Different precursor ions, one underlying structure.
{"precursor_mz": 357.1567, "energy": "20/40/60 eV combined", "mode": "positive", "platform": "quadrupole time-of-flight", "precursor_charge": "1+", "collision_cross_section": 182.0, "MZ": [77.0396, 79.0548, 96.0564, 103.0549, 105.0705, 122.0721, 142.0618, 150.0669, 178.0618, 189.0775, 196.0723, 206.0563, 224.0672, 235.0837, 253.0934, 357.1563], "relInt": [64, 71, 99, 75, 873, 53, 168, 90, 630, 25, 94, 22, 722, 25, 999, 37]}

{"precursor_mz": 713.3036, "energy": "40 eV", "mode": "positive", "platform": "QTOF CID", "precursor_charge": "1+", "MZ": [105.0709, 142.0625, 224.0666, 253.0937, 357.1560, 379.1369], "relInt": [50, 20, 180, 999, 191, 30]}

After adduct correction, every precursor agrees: 356.1494 from 357.1567 as [M+H]+, 356.1482 from 713.3036 as [2M+H]+.
FORMULA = C18H20N4O4
FRAGMENTS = from the [2M+H]+ precursor, 357.1560 C18H21N4O4+; 253.0937 C10H13N4O4+; 224.0666 C9H10N3O4+; 105.0709 C8H9+
SMILES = CC(c1ccccc1)N1CC(C(=O)Nc2ccn(CC(=O)O)n2)CC1=O
